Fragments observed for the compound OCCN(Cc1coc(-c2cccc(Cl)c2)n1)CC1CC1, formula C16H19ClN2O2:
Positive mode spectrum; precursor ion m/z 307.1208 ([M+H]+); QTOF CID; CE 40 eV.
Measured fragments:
          MZ    intensity   assignment
    192.0218            6   C10H7ClNO+
    180.0221            3    C9H7ClNO+
    164.0266           20     C9H7ClN+
    137.0159          100
    102.0466            9
    101.0391            3
